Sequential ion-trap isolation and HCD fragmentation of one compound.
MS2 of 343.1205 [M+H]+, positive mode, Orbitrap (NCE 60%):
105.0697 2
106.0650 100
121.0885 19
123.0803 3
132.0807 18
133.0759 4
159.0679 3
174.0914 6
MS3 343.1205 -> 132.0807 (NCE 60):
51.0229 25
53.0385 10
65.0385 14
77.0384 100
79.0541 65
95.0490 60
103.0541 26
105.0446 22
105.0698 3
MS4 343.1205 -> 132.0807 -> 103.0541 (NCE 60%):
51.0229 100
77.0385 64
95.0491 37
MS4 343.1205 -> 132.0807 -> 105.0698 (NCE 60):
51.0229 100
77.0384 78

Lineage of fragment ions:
C19H20ClN2O2+ -(C10H10ClNO2)-> C9H10N+ -(CH3N)-> C8H7+
C19H20ClN2O2+ -(C10H10ClNO2)-> C9H10N+ -(CHN)-> C8H9+
Question: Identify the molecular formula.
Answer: C19H19ClN2O2
Question: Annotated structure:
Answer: CCc1ccc(NC2CC(=O)N(c3ccc(Cl)cc3C)C2=O)cc1
